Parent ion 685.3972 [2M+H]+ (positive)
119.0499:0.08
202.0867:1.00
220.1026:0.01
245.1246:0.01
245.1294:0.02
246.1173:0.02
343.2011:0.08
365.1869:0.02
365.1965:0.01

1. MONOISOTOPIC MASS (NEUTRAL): 342.1943
2. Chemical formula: C20H26N2O3
3. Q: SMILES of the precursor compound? O=C1CCCN1Cc1cccc(C(=O)N2CCOC3CCCCC32)c1
4. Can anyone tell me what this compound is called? 1-{[3-(octahydro-2H-1,4-benzoxazine-4-carbonyl)phenyl]methyl}pyrrolidin-2-one
5. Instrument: Bruker timsTOF Pro 2
6. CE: 60 eV
7. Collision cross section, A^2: 250.4
